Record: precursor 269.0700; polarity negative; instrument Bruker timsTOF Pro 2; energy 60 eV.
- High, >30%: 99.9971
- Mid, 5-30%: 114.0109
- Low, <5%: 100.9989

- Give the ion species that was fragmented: [M-H]-
- Candidate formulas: C12H15ClN2O3 (+0.6 ppm), C7H12F2N4O5 (-1.1 ppm), C8H16F2N4S2 (-4.3 ppm), C10H12ClFN6 (-8.6 ppm), C12H15ClF4 (-9.5 ppm); 30 CHNOPSFCl formulas within 10 ppm
- Which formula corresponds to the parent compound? C12H15ClN2O3
- Neutral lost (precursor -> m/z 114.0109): C7H9NO3
- Assigned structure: Cn1cc(Cl)cc1C(=O)N1CCC(C(=O)O)CC1
- Best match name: 1-(4-chloro-1-methyl-1H-pyrrole-2-carbonyl)piperidine-4-carboxylic acid
